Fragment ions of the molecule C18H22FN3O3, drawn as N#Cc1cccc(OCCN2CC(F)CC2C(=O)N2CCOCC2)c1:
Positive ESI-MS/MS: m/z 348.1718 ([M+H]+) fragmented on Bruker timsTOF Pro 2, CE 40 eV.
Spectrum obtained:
88.056, 3; 94.065, 6; 100.056, 9; 114.072, 2; 115.079, 13; 118.065, 5; 146.061, 11; 213.103, 11; 233.109, 100
